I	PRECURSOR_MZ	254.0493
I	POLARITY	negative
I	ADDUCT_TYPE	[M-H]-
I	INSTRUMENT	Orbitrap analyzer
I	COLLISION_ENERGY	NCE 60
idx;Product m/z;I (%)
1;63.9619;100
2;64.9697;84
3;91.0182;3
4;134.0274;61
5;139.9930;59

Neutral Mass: 255.0565
Precursor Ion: C11H12NO4S-
Fragments: 64.9697 HO2S-; 63.9619 O2S-
Formula: C11H13NO4S
Rdbe: 6
Groups: carboxylic acid, sulfonamide, benzene ring, pyrrolidine
Smiles: OC(=O)c1ccc(S(=O)(=O)N2CCCC2)cc1
